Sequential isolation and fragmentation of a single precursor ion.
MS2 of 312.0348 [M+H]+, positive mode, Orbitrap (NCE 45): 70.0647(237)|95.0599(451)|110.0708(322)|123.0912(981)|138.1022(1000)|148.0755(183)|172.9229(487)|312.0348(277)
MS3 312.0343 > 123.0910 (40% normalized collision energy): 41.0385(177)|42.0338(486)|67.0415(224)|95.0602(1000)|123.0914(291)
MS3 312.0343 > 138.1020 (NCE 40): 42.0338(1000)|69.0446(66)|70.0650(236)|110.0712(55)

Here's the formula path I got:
C12H15BrN3O2+ -(C5H4BrNO2)-> C7H11N2+
C12H15BrN3O2+ -(C5H3BrO2)-> C7H12N3+
Deduce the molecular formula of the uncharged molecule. C12H14BrN3O2
Best-matching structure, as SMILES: CCn1nc(C)c(NC(=O)c2ccc(Br)o2)c1C
